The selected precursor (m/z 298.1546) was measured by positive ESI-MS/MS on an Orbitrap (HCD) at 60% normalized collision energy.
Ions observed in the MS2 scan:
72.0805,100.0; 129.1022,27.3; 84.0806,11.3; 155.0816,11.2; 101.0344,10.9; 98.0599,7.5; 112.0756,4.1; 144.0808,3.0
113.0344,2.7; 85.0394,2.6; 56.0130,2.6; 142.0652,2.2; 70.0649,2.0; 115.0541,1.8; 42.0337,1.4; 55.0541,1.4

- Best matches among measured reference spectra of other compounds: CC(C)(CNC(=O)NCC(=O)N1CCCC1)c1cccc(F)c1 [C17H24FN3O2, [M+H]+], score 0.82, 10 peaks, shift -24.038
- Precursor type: [M+H]+
- Mass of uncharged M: 297.1477
- Which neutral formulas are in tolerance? C17H19N3O2 (-1.4 ppm), C9H21ClFN7O (-2.3 ppm), C12H19F4N3O (+3.0 ppm), C10H16FN9O (+3.8 ppm), C12H22F3N3S (-4.5 ppm); 11 CHNOPSFCl formulas within 5 ppm
- Elemental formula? C17H19N3O2
- Which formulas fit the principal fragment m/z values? 155.0816 C7H11N2O2+; 129.1022 C6H13N2O+; 101.0344 C3H5N2O2+; 84.0806 C5H10N+; 72.0805 C4H10N+
- What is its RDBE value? 10
- Which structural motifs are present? amide; urea; benzene ring; pyrrolidine
- Give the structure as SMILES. O=C(NCC(=O)N1CCCC1)Nc1ccc2ccccc2c1
